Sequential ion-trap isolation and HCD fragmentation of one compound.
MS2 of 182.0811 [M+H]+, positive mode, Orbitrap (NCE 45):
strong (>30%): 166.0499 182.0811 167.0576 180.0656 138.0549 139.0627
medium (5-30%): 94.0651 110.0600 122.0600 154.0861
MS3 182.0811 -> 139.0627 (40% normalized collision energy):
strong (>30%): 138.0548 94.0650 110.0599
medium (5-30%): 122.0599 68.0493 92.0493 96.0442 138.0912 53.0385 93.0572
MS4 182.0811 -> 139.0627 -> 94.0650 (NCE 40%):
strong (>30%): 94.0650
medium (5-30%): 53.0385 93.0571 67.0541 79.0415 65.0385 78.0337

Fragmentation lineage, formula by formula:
C9H12NO3+ -(C2H3O)-> C7H9NO2+ -(CHO2)-> C6H8N+
- Molecular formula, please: C9H11NO3
- Structure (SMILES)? OC(=O)c1cc(CC)c(=O)n(C)c1
